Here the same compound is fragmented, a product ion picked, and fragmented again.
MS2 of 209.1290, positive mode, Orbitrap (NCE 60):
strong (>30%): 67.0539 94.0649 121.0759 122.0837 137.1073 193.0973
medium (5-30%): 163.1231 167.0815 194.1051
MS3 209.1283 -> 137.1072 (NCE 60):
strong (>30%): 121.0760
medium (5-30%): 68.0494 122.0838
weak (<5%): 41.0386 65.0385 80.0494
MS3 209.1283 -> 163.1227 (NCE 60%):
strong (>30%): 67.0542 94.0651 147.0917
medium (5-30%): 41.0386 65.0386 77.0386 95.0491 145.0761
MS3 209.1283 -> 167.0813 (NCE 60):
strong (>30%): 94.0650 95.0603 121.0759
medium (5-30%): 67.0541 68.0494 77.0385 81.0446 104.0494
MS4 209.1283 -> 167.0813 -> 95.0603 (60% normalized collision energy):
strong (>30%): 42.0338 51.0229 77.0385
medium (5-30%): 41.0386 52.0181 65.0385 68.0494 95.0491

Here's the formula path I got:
C11H17N2O2+ -(C3H4O2)-> C8H13N2+
C11H17N2O2+ -(CH2O2)-> C10H15N2+
C11H17N2O2+ -(C3H6)-> C8H11N2O2+ -(C3H4O2)-> C5H7N2+
adduct: [M+H]+
formula: C11H16N2O2
smiles: CC(C)c1nc2c([nH]1)CC(C(=O)O)CC2
